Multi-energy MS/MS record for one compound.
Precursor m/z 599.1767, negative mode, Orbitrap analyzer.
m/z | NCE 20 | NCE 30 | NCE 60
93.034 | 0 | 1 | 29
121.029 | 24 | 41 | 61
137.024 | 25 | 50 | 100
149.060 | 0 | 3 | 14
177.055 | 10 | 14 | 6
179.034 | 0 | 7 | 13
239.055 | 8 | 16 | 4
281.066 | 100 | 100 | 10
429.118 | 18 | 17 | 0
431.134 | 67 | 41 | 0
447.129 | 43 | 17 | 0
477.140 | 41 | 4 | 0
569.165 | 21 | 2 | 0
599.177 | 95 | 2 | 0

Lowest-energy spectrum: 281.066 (C13H13O7-) on top. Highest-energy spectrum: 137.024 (C7H5O3-) on top.
- Which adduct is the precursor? [M-H]-
- Neutral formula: C30H32O13
- Structure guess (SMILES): CC12CC3(O)OC(O1)C1(COC(=O)c4ccccc4)C3CC21OC1OC(COC(=O)c2ccc(O)cc2)C(O)C(O)C1O
- What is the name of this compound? mudanpioside C
- The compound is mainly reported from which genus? Paeonia
